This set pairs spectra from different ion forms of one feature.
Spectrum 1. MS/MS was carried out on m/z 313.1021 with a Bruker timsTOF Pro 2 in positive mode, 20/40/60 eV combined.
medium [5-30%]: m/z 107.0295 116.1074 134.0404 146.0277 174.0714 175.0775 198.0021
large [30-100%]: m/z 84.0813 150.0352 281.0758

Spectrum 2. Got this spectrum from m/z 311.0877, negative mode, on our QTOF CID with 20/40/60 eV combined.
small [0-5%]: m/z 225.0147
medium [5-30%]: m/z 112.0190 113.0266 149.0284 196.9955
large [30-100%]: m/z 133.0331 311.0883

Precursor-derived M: 312.0948 from 313.1021 as [M+H]+; 312.0950 from 311.0877 as [M-H]-.
- Which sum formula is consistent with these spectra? C14H17FN2O3S
- Can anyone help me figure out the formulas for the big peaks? from the [M+H]+ precursor, 281.0758 C13H14FN2O2S+, 198.0021 C8H5FNO2S+, 134.0404 C8H5FN+, 116.1074 C6H14NO+, 84.0813 C5H10N+
- SMILES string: C=CCN(CCOC)S(=O)(=O)c1c[nH]c2cccc(F)c12
